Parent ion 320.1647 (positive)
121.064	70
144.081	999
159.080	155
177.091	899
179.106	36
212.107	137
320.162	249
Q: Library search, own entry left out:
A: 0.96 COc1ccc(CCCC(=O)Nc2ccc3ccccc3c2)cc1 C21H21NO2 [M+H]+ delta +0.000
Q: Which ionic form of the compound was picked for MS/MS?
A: [M+H]+
Q: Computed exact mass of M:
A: 319.1579
Q: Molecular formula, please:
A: C14H21N7S
Q: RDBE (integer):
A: 8
Q: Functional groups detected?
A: piperazine, pyrimidine
Q: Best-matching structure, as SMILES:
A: Cc1cc(N(C)C)nc(N2CCN(c3nnc(C)s3)CC2)n1
Q: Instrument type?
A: Orbitrap ID-X
Q: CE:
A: 30% (normalized)
